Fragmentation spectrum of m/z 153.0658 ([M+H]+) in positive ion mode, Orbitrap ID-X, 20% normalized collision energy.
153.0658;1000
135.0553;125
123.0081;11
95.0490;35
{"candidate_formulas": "C7H8N2O2 (-0.4 ppm)", "formula": "C7H8N2O2", "fragments": "135.0553 C7H7N2O+", "groups": "carboxylic acid; pyrazole", "smiles": "O=C(O)c1cc(C2CC2)[nH]n1"}
